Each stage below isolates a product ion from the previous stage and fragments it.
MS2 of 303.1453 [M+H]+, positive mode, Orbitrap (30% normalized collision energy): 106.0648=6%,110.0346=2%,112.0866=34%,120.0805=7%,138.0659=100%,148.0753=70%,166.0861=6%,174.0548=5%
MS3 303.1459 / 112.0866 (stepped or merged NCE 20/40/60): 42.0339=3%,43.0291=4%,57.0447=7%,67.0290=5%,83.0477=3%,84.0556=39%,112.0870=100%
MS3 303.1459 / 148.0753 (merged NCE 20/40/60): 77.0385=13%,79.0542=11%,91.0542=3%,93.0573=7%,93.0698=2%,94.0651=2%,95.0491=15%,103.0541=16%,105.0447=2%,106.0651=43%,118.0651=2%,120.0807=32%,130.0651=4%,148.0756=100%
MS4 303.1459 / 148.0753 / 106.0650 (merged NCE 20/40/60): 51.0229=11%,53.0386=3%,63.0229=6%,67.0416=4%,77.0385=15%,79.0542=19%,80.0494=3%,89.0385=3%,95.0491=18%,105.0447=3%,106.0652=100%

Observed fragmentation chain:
C15H19N4O3+, minus C10H9NO3 gives C5H10N3+
C15H19N4O3+, minus C6H9N3O2 gives C9H10NO+, minus C2H2O gives C7H8N+
Formula: C15H18N4O3
Smiles: CCn1ccc(NC(=O)Nc2cccc(CCC(=O)O)c2)n1
